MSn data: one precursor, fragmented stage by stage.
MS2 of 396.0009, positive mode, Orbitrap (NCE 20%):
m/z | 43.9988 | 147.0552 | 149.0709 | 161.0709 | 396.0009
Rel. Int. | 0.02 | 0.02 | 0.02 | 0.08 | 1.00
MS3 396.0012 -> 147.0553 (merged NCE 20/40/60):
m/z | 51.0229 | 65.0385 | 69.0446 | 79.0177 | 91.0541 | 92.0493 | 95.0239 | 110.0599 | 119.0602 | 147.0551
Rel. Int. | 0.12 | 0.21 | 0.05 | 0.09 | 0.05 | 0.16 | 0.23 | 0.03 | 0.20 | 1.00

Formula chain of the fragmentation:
C15H15BrN3O3S+ -(C7H8BrNO2S)-> C8H7N2O+
Ionized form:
[M+H]+
Molecular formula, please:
C15H14BrN3O3S
Please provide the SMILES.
Cn1nccc1-c1ccc(CNS(=O)(=O)c2ccccc2Br)o1
